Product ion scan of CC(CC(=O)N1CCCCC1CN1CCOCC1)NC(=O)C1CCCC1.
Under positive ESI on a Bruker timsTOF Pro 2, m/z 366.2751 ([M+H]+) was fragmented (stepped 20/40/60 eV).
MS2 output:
366.276  40% C20H36N3O3+, 279.207  9% C16H27N2O2+, 166.123  100% C10H16NO+, 140.108  3% C8H14NO+, 98.097  11% C6H12N+
Collision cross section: 186.0
